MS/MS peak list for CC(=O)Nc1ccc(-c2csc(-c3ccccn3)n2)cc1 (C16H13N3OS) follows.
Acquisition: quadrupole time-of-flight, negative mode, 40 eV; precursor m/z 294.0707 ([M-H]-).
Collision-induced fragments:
# S >30%
147.016	148.022
# M 5-30%
252.059	294.071	148.030	130.052	117.044	158.066
Collision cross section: 176.3
